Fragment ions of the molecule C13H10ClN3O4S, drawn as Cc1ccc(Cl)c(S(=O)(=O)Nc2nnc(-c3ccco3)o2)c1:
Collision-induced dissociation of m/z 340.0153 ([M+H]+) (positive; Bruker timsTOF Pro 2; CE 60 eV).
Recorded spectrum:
Low (below 5%): 91.0553 [C7H7+] / 95.0139 / 151.0388
Mid (5-30%): 96.0210 / 108.0327
High (above 30% of base peak): 89.0394 [C7H5+] / 99.0001 / 125.0157 [C7H6Cl+]
CCS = 170.0
